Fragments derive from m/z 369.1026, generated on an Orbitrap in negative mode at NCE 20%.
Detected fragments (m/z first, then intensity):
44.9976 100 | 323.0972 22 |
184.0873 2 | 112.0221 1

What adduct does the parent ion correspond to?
[M+HCOO]-
From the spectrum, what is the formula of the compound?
C17H16N4OS
Identify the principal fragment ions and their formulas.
323.0972 C17H15N4OS-
What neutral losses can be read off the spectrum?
CH2O2 (formic acid from the adduct) to 323.0972
Canonical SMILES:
O=C(NCc1cccs1)NCc1cccnc1-c1cccnc1
